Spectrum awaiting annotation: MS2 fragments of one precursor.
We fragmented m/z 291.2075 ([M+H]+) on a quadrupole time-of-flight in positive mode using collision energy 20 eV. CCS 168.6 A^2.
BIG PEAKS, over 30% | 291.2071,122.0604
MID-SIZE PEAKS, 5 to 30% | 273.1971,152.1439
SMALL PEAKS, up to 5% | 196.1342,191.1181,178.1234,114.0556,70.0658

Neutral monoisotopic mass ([M+H]+): 291.2075 - 1.0073 = 290.2002 Da
Filtering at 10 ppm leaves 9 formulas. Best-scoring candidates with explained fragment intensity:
C10H26N8S +0.4 ppm, 16%
C14H27FN2O3 -1.2 ppm, 15%
C17H26N2O2 +2.7 ppm, 99%
C12H27ClN6 +5.7 ppm, 15%
C10H23FN8O +8.1 ppm, 16%
m/z 273.1971 -> C17H25N2O+ (from C17H26N2O2); no match within C10H26N8S.
Going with C17H26N2O2 here - most fragments fit it, +2.7 ppm off, RDBE 6.
How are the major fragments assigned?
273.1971 C17H25N2O+, loss of water (H2O)
152.1439 C10H18N+, loss of C7H9NO2
122.0604 C7H8NO+, loss of C10H19NO
Structural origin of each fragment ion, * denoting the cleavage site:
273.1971 *C1CCCCC1C1CCCN1C(=O)c1ccc(C)n1C
152.1439 *C1CCCCC1C1CCCN1*
122.0604 *C(=O)c1ccc(C)n1C
It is 2-[1-(1,5-dimethyl-1H-pyrrole-2-carbonyl)pyrrolidin-2-yl]cyclohexan-1-ol, C17H26N2O2; SMILES string Cc1ccc(C(=O)N2CCCC2C2CCCCC2O)n1C.
